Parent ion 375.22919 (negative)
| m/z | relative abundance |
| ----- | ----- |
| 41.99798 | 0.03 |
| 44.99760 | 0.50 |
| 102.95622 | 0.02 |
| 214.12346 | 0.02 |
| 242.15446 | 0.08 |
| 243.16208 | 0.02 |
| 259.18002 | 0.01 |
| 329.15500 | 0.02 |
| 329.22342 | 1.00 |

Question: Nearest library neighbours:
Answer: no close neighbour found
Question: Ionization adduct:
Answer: [M+HCOO]-
Question: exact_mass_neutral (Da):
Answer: 330.2307
Question: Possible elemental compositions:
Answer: C20H30N2O2 (+0.8 ppm), C13H30N8S (-1.3 ppm), C10H28F2N8O2 (+2.0 ppm), C18H35O3P (-4.2 ppm), C15H30F4N2O (+4.7 ppm); 8 CHNOPSFCl formulas within 5 ppm
Question: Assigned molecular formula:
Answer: C20H30N2O2
Question: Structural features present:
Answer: amide, benzene ring
Question: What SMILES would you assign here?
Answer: CC(C)NC(=O)C1(c2ccc(NC(=O)C(C)C)cc2)CCCCC1
Question: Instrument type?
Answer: Orbitrap ID-X
Question: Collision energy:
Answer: NCE 15/20/60 merged
